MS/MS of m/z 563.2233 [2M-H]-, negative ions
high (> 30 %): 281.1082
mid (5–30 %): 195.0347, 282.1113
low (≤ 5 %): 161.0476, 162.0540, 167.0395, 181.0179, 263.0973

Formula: C12H18N4O2S
Fragments: 195.0347 C7H7N4OS-; 181.0179 C6H5N4OS-; 167.0395 C6H7N4S-
Name: 4-[(2-ethyl-2-hydroxybutyl)amino]-5H,6H,7H-pyrimido[4,5-b][1,4]thiazin-6-one
Smiles: C(Nc1ncnc2c1NC(=O)CS2)C(O)(CC)CC
Instrument: Bruker timsTOF Pro 2
Collision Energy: stepped 20/40/60 eV
Ccs: 231.2
